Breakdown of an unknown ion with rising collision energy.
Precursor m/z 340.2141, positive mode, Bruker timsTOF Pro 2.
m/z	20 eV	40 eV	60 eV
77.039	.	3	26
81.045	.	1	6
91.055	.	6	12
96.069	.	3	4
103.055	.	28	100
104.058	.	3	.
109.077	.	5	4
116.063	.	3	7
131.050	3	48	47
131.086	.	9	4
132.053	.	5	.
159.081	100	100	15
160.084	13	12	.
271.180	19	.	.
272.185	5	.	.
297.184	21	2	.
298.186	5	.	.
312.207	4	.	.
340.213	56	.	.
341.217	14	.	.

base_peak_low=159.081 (C11H11O+); base_peak_high=103.055 (C8H7+)
1. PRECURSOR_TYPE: [M+H]+
2. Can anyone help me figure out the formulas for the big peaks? 271.180 C17H23N2O+, 159.081 C11H11O+, 131.050 C9H7O+, 103.055 C8H7+, 91.055 C7H7+, 77.039 C6H5+
3. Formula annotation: C19H25N5O
4. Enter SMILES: CN(C)C1CN(C(=O)c2cccc(C3CCC3)c2)CC1n1ccnn1
